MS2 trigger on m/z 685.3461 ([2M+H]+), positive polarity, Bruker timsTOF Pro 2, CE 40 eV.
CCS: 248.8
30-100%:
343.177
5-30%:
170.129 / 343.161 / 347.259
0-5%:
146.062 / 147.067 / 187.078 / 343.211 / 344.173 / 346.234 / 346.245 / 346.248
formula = C18H22N4O3
fragments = 343.177 C18H23N4O3+, 170.129 C8H16N3O+, 146.062 C9H8NO+
smiles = O=C1CC(C(=O)N2CCC(N3CCNC3=O)CC2)c2ccccc2N1
